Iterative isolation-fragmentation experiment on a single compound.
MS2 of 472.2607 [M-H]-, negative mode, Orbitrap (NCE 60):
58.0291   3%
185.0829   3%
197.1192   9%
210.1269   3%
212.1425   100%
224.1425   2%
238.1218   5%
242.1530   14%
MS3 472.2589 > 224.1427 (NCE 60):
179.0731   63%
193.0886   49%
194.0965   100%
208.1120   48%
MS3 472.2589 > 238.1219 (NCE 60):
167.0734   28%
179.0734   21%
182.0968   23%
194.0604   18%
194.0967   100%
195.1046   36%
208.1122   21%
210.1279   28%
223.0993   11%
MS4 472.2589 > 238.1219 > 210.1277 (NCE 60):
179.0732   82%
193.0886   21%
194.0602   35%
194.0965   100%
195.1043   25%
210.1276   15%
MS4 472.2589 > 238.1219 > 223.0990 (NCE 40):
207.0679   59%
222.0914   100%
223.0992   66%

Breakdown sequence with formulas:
C29H34N3O3- -(C13H16N2O3)-> C16H18N-
C29H34N3O3- -(C13H18N2O2)-> C16H16NO- -(CO)-> C15H16N-
C29H34N3O3- -(C13H18N2O2)-> C16H16NO- -(CH3)-> C15H13NO-
Formula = C29H35N3O3
Smiles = CCc1cccc2c3c([nH]c12)C(CC)(CC(=O)NCC1CC(=O)N(Cc2ccccc2)C1)OCC3
